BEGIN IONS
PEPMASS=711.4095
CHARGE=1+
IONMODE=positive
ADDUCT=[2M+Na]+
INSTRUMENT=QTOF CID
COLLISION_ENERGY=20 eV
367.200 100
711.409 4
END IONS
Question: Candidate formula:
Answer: C20H28N2O3
